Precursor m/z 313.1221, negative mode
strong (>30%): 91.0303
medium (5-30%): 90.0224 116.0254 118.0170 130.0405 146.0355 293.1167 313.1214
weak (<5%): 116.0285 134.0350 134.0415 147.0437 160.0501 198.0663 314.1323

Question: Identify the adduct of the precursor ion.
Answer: [M-H]-
Question: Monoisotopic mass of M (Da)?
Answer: 314.1291
Question: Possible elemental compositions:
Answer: C15H15FN6O (+0.8 ppm), C12H24F2N2OS2 (-1.4 ppm), C20H17F3 (+3.6 ppm), C10H21F2N4O3P (-8.1 ppm); 46 CHNOPSFCl formulas within 10 ppm
Question: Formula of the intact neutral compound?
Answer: C15H15FN6O
Question: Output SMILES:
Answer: N#Cc1cc(C(=O)NCC2CC(F)CN2c2cccnn2)c[nH]1
Question: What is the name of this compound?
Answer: 5-cyano-N-{[(2S,4S)-4-fluoro-1-(pyridazin-3-yl)pyrrolidin-2-yl]methyl}-1H-pyrrole-3-carboxamide
Question: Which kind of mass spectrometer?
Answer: Bruker timsTOF Pro 2
Question: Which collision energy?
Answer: 40 eV
Question: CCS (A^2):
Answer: 177.4
